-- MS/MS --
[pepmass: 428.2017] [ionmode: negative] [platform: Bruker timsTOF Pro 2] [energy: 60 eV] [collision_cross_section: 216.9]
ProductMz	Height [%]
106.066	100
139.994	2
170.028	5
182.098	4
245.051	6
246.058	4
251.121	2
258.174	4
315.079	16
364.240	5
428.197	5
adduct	[M-H]-
formula	C23H31N3O3S
smiles	Cc1cccc(NS(=O)(=O)c2cccc(C(=O)NC3CC(C)(C)NC(C)(C)C3)c2)c1
name	3-[(3-methylphenyl)sulfamoyl]-N-(2,2,6,6-tetramethylpiperidin-4-yl)benzamide
